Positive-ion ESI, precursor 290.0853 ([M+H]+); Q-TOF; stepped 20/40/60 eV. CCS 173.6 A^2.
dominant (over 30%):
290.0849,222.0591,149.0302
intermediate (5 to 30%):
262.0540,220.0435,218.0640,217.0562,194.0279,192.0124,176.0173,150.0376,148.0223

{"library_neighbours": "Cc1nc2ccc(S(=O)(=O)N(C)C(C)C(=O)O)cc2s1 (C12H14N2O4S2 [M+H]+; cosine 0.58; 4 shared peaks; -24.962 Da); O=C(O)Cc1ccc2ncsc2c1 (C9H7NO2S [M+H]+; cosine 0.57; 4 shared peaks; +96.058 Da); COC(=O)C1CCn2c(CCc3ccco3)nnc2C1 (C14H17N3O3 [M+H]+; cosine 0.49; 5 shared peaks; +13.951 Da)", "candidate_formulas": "C15H15NO3S (+2.6 ppm), C14H18Cl2FN (-7.0 ppm), C8H18ClFN3O3P (+7.6 ppm); 36 CHNOPSFCl formulas within 10 ppm", "formula": "C15H15NO3S", "fragments": "222.0591 C11H12NO2S+; 220.0435 C11H10NO2S+; 218.0640 C12H12NOS+; 194.0279 C9H8NO2S+; 192.0124 C9H6NO2S+; 176.0173 C9H6NOS+; 150.0376 C8H8NS+; 149.0302 C8H7NS+", "smiles": "CCOC(=O)c1cc2cc(NC(=O)C3CC3)ccc2s1"}
